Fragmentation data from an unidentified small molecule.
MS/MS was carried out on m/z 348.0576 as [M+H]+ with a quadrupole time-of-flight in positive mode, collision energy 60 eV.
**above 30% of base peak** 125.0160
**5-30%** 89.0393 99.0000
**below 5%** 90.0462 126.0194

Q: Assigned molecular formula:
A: C16H14ClN3O2S
Q: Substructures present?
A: aniline nitrogen, benzene ring, pyrimidine, aryl chloride
Q: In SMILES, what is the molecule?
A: CS(=O)(=O)c1ccc2ncnc(NCc3ccc(Cl)cc3)c2c1
